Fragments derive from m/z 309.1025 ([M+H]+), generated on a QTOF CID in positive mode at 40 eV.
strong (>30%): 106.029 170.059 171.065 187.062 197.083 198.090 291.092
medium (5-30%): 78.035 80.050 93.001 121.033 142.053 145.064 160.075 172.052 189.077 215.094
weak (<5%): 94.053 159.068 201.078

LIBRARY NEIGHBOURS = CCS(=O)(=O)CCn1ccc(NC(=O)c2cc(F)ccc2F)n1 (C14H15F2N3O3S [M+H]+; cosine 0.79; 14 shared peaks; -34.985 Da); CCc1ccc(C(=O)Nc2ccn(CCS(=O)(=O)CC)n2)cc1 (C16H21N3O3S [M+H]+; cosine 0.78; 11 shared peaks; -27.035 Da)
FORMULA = C13H16N4O3S
FRAGMENTS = 197.083 C11H9N4+; 187.062 C9H7N4O+; 106.029 C6H4NO+
GROUPS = amide; sulfone; pyridine; pyrazole
SMILES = CCS(=O)(=O)CCn1ccc(NC(=O)c2cccnc2)n1
